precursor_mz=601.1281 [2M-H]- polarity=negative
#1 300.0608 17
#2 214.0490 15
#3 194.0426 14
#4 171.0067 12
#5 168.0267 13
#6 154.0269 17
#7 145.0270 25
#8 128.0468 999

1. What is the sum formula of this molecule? C12H10F3N3O3
2. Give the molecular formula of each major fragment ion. 128.0468 C4H6N3O2-
3. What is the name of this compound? N-[1-(5-hydroxy-1,2,4-oxadiazol-3-yl)ethyl]-2-(2,4,5-trifluorophenyl)acetamide
4. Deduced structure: CC(NC(=O)Cc1cc(F)c(F)cc1F)c1noc(O)n1
5. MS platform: Bruker timsTOF Pro 2
6. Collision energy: 60 eV
7. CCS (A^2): 223.2
